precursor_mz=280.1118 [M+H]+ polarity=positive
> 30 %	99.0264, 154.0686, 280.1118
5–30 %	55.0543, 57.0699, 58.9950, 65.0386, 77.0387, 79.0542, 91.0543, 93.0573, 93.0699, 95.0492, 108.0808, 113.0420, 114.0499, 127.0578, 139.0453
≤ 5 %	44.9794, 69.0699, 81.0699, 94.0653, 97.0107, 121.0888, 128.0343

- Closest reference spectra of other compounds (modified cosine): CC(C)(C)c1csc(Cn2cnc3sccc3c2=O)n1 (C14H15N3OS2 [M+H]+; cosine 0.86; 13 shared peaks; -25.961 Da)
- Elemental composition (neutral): C13H17N3O2S
- formula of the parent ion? C13H18N3O2S+
- Formula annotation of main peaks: 154.0686 C8H12NS+, 57.0699 C4H9+, 55.0543 C4H7+
- Identify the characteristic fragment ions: 57.0699 = butyl cation
- List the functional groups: amide, thiazole
- Tentative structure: Cc1ocnc1C(=O)NCc1nc(C(C)(C)C)cs1
- MS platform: Orbitrap ID-X, MSn scans merged into one pseudo-MS2
- Energy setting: stepped or merged NCE 20/30/40/60
